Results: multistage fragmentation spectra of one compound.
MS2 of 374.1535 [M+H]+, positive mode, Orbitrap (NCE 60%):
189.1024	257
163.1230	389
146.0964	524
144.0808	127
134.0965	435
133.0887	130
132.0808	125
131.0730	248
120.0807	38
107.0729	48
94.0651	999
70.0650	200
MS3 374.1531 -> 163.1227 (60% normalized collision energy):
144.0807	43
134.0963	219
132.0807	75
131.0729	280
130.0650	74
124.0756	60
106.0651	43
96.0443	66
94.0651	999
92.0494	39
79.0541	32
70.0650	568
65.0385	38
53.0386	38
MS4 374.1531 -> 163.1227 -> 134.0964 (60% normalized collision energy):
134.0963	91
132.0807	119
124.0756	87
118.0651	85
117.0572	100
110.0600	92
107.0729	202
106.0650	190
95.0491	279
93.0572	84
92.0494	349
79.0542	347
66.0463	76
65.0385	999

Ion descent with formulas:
C19H24N3O3S+ -(C9H9NO3S)-> C10H15N2+ -(CH3N)-> C9H12N+
1. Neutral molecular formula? C19H23N3O3S
2. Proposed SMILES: c1cc(CNC(=O)N2CCCC2c2cccc(C)n2)ccc1S(C)(=O)=O
